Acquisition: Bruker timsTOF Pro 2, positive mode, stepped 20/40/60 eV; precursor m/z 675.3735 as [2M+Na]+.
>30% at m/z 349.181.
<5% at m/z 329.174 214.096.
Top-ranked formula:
C16H24F2N4O
MS2 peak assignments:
349.181 C16H24F2N4NaO+; 214.096 C10H13N3NaO+
Predicted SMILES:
Cc1cc(NC(=O)N2CCCC(F)(F)CC2)nn1C(C)C1CC1
